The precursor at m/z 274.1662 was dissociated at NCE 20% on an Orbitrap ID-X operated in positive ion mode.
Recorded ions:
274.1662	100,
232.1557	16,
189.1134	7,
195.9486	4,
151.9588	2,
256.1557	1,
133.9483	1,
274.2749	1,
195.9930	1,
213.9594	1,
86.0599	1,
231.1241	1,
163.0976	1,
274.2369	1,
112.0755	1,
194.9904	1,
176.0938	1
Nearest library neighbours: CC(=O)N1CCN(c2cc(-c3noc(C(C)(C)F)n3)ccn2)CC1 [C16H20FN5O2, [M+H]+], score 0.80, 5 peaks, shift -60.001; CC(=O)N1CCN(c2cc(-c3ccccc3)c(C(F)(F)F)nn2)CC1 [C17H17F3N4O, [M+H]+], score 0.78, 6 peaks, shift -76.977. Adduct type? [M+H]+. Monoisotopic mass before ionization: 273.1590. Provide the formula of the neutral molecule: C14H19N5O. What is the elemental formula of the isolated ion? C14H20N5O+. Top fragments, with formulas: 232.1557 C12H18N5+, 189.1134 C10H13N4+. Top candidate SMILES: CC(=O)N1CCN(c2ncnc3[nH]c(C)c(C)c23)CC1.
